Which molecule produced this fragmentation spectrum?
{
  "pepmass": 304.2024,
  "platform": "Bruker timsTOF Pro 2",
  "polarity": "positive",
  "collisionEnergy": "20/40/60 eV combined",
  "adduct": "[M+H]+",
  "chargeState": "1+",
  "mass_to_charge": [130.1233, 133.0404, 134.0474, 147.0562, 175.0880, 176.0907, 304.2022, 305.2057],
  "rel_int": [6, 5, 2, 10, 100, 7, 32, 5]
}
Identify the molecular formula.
C17H25N3O2
Assigned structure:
O=C(Nc1cnc2c(c1)CCCC2)N1CCCC(CO)CC1
